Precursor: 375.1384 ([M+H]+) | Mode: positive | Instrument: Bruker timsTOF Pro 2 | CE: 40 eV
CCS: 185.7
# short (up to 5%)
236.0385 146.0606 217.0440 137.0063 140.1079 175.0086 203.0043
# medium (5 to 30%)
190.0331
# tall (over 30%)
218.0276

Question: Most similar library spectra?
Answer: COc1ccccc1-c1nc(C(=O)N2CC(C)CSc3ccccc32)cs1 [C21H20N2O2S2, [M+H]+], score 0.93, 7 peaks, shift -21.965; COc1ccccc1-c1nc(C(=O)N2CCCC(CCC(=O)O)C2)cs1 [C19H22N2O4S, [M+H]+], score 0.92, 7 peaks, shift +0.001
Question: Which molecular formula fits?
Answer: C19H22N2O4S
Question: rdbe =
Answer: 10
Question: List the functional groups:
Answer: carboxylic acid; amide; methoxy; benzene ring; piperidine; thiazole
Question: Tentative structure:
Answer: COc1ccccc1-c1nc(C(=O)N2CCCCC2CCC(=O)O)cs1
Question: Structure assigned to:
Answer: 3-{1-[2-(2-methoxyphenyl)-1,3-thiazole-4-carbonyl]piperidin-2-yl}propanoic acid
